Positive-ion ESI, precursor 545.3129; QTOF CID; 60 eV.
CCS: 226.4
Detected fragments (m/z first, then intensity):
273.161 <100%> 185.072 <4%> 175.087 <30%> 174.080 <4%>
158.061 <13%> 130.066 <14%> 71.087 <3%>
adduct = [2M+H]+
neutral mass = 272.1525
formula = C16H20N2O2
groups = amide, benzene ring, pyridine
smiles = c12ccccc1[nH]c(=O)cc2CNC(=O)C(C)(C)CC
